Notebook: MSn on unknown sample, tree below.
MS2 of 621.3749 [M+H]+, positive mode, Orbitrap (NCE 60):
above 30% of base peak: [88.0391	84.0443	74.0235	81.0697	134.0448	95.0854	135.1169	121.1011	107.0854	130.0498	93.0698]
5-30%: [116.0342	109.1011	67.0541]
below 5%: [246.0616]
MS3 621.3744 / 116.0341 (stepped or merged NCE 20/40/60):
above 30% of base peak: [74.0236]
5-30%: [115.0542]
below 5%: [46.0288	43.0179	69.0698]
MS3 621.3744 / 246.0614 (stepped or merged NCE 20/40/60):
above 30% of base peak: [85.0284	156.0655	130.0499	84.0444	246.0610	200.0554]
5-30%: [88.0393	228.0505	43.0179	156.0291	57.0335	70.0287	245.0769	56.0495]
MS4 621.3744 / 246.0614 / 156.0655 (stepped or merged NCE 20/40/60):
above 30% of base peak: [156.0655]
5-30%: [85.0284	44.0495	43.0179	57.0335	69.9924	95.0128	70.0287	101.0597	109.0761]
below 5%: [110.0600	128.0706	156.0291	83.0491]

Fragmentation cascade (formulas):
C33H53N2O9+, minus C29H47NO6 gives C4H6NO3+
C33H53N2O9+, minus C24H41NO2 gives C9H12NO7+, minus C2H2O4 gives C7H10NO3+
1. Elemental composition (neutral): C33H52N2O9
2. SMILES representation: CC(CCC(=O)O)C1CCC2C3CCC4CC(OC(=O)C(CC(=O)O)NC(=O)CCC(N)C(=O)O)CCC4(C)C3CCC12C
3. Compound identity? GSTO-IN-2
